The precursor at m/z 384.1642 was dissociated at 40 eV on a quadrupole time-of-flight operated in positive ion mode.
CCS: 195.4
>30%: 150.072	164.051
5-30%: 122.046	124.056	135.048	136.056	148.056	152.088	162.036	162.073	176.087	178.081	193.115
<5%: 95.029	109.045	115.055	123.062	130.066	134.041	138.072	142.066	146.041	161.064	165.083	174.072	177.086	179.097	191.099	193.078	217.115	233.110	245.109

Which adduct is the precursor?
[M+H]+
What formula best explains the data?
C20H19F2N5O
Report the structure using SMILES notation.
CC1CN(c2ccccc2F)CCN1C(=O)c1cn(-c2ccc(F)cc2)nn1
